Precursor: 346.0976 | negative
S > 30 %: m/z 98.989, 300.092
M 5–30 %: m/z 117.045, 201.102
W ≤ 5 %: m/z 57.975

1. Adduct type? [M+HCOO]-
2. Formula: C14H15N5OS
3. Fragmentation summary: 300.092 C14H14N5OS-
4. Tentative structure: CC(C)CC(=O)Nc1cccc(-c2nn3cnnc3s2)c1
5. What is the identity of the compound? 3-methyl-N-[3-([1,2,4]triazolo[3,4-b][1,3,4]thiadiazol-6-yl)phenyl]butanamide
6. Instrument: Orbitrap ID-X
7. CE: merged NCE 15/20/60
